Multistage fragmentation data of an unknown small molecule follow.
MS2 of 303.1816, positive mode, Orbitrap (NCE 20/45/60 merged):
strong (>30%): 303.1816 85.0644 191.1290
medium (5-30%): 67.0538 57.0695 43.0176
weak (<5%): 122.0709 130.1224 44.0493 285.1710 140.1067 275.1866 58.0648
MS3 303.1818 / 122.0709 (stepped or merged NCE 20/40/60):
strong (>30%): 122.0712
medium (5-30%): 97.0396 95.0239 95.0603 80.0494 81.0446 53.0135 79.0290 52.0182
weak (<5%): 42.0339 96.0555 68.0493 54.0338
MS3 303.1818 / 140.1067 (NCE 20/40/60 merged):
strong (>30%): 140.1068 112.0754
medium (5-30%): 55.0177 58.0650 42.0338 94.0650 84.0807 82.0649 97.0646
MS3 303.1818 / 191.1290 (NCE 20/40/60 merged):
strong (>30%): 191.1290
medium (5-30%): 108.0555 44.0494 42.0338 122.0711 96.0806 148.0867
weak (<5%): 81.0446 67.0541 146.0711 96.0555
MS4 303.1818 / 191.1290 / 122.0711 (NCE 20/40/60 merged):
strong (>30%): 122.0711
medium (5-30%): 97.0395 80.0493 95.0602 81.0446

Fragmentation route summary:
C16H23N4O2+, minus C10H15NO2 gives C6H8N3+
C16H23N4O2+, minus C8H9N3O gives C8H14NO+
C16H23N4O2+, minus C6H8O2 gives C10H15N4+, minus C4H7N gives C6H8N3+
Q: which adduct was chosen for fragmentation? [M+H]+. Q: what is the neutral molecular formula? C16H22N4O2. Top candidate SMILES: O=C(C1CCCCO1)N1CC2CN(c3ncccn3)CC2C1. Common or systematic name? 2-[5-(oxane-2-carbonyl)-octahydropyrrolo[3,4-c]pyrrol-2-yl]pyrimidine.
